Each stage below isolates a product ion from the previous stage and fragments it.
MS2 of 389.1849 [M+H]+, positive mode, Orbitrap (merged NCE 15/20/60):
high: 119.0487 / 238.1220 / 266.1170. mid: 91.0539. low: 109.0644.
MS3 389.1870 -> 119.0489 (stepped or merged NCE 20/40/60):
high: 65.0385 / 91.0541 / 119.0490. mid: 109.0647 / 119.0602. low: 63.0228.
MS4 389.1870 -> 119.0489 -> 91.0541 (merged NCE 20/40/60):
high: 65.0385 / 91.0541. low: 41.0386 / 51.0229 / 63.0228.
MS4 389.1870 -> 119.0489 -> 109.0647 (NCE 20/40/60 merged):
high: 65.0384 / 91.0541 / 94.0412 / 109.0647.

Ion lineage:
C24H25N2O3+ -(C16H18N2O2)-> C8H7O+ -(CO)-> C7H7+
Formula: C24H24N2O3
Smiles: COc1ccc(NC(=O)C(Cc2ccccc2)NC(=O)c2ccc(C)cc2)cc1
